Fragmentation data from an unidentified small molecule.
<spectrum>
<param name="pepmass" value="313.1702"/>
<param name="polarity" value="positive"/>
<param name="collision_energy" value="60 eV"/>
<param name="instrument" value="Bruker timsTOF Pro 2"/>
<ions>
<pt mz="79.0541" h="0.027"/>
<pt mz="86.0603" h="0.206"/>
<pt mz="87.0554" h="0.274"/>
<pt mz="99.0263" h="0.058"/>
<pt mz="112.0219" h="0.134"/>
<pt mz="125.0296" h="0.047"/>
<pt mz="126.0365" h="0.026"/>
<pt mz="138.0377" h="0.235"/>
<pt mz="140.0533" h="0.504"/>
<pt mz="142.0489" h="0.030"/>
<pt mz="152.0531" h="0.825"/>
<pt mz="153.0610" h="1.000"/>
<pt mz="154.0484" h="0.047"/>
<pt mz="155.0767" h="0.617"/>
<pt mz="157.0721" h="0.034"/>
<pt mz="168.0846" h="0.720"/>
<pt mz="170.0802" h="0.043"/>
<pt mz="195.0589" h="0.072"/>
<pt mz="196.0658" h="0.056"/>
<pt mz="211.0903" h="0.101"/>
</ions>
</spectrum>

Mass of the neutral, [M+H]+ basis: 313.1702 - 1.0073 = 312.1629 Da
My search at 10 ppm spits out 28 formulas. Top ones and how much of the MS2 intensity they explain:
C11H25FN4O3S -0.7 ppm, 44%
C14H24N4O2S +3.0 ppm, 97%
C9H22F2N8S -8.6 ppm, 61%
C11H20N8O3 -9.3 ppm, 75%
C19H24N2S -9.9 ppm, 82%
C14H24N4O2S accounts for m/z 87.0554 as C3H7N2O+, something the runner-up C19H24N2S cannot do.
With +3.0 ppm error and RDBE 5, C14H24N4O2S fits the fragments better than the alternatives.
The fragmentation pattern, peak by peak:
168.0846 C9H14NS+, loss of C5H11N3O2
155.0767 C8H13NS+, loss of C6H12N3O2
153.0610 C8H11NS+, loss of C6H14N3O2
152.0531 C8H10NS+, loss of C6H15N3O2
140.0533 C7H10NS+, loss of C7H15N3O2
Which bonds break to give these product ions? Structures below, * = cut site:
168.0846 *CCc1nc(C(C)(C)C)cs1
155.0767 *Cc1nc(C(C)(C)C)cs1
153.0610 *Cc1nc(C(C)(C)C)cs1
152.0531 *Cc1nc(C(C)(C)C)cs1
Answer: C14H24N4O2S, CC(=O)NCCNC(=O)NCCc1nc(C(C)(C)C)cs1
Remember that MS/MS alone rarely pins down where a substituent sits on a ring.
